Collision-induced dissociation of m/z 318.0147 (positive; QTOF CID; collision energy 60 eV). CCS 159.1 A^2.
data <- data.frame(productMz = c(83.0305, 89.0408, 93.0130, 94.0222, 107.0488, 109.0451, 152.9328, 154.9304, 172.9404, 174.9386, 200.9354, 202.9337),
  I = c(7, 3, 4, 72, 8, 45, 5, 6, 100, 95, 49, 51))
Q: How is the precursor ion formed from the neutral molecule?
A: [M+H]+
Q: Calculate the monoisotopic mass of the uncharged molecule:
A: 317.0063
Q: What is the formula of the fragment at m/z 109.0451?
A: C7H6F+
Q: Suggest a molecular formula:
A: C12H13BrFNO3
Q: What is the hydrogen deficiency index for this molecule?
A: 6
Q: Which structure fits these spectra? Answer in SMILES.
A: CC(C)C(NC(=O)c1cc(Br)ccc1F)C(=O)O
Q: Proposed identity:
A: (2R)-2-[(5-bromo-2-fluorophenyl)formamido]-3-methylbutanoic acid
